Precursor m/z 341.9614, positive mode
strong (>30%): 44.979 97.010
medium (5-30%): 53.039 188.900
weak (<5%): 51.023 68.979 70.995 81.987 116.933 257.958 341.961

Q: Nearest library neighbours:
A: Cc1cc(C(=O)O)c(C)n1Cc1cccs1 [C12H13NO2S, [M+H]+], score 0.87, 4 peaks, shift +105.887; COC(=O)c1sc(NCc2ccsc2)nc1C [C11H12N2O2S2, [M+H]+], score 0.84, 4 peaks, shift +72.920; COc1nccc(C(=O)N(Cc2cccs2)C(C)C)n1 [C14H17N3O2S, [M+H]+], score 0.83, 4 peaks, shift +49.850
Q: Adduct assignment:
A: [M+H]+
Q: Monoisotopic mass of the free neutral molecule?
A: 340.9544
Q: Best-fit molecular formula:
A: C13H12BrNOS2
Q: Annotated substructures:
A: amide, thiophene, aryl bromide
Q: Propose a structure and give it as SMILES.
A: O=C(c1cc(Br)cs1)N(Cc1ccsc1)C1CC1
Q: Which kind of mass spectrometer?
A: Orbitrap ID-X, MSn scans merged into one pseudo-MS2
Q: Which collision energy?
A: NCE 15/20/40/60 merged
